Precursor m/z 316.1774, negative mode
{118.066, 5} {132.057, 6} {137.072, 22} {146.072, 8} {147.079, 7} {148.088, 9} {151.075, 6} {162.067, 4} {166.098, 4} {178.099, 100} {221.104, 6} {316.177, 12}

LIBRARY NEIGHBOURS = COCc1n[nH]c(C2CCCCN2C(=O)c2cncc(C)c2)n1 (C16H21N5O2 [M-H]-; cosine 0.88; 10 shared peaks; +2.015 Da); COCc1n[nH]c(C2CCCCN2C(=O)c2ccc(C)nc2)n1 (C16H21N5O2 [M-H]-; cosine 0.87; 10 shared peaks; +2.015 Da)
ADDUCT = [M-H]-
FORMULA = C16H23N5O2
FRAGMENTS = 221.104 C10H13N4O2-; 178.099 C9H12N3O-; 148.088 C8H10N3-; 146.072 C8H8N3-; 137.072 C7H9N2O-
SMILES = c1cc(C(=O)N2CCCCC2c2nc(COC)n[nH]2)n(C)c1C
INSTRUMENT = Bruker timsTOF Pro 2
COLLISION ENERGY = 40 eV
CCS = 178.6
